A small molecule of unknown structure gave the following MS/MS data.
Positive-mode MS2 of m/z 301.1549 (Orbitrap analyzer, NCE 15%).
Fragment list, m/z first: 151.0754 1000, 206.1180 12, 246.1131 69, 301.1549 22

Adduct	[M+H]+
Formula	C17H20N2O3
Groups	methoxy; tertiary amine; benzene ring; pyridine
Smiles	COc1ccc(CN2CC(Oc3ccncc3)C2)cc1OC
